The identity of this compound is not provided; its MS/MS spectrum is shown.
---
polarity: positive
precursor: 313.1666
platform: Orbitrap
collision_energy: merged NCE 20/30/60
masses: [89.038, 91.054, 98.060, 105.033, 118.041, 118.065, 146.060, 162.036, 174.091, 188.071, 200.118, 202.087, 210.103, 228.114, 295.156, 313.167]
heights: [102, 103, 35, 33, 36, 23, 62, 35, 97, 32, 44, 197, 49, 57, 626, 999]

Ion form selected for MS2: [M+H]+. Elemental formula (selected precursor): C17H21N4O2+. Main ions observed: 295.156 C17H19N4O+, 202.087 C12H12NO2+, 174.091 C11H12NO+, 91.054 C7H7+, 89.038 C7H5+. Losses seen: H2O (water) to 295.156. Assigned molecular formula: C17H20N4O2. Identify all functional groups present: amide, lactam, benzene ring, pyrazole. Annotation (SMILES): Cc1[nH]nc(NC(=O)c2ccc(CN3CCCC3=O)cc2)c1C.
